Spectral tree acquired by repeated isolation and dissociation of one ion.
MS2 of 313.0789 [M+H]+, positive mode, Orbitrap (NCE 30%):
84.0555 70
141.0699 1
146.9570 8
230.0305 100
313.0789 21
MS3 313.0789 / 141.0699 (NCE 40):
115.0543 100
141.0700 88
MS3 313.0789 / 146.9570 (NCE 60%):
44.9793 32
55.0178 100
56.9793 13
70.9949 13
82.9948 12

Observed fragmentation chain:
C12H17N4O2S2+, minus C8H14N4 gives C4H3O2S2+
- Formula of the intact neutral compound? C12H16N4O2S2
- Molecular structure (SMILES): n1(C)cnnc1C1CCCCN1S(=O)(=O)c1cccs1
- So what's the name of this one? 2-(4-METHYL-4H-1,2,4-TRIAZOL-3-YL)-1-(THIOPHENE-2-SULFONYL)PIPERIDINE
